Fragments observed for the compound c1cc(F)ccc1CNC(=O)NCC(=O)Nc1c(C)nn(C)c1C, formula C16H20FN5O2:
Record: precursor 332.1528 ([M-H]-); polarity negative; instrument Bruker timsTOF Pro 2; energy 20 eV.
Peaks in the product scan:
>30%: m/z 181.1093
5-30%: m/z 207.0573
Ion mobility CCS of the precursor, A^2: 180.3
